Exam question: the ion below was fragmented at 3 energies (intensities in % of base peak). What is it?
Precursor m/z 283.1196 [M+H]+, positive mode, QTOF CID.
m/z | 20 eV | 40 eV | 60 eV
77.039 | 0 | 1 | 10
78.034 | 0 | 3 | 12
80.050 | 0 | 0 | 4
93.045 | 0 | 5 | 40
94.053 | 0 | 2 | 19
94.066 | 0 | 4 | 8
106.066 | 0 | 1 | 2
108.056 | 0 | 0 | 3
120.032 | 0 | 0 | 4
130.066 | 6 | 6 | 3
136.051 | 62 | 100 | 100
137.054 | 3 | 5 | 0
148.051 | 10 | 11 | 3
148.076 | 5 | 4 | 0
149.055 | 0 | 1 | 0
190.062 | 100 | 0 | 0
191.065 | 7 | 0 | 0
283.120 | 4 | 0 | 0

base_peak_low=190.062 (C9H8N3O2+); base_peak_high=136.051 (C6H6N3O+)
fragments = 190.062 C9H8N3O2+; 148.051 C7H6N3O+; 136.051 C6H6N3O+; 77.039 C6H5+
formula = C15H14N4O2
smiles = O=C(CCn1nc2ccccn2c1=O)Nc1ccccc1
